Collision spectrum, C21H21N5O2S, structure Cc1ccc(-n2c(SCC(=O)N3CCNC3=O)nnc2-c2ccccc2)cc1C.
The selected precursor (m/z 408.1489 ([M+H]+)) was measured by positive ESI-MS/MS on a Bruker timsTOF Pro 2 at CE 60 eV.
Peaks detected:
105.0337   100
104.0498   85
127.0507   47 C5H7N2O2+
103.0544   42 C8H7+
77.0386   38 C6H5+
164.0536   18
131.0606   16
177.0484   15
99.0556   12 C4H7N2O+
150.0377   10
208.1126   10
282.1056   9 C16H16N3S+
145.0762   9
294.1061   8 C17H16N3S+
105.0702   8 C8H9+
147.0912   7
146.0833   7
149.0389   7
261.1259   6
Collision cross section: 200.6
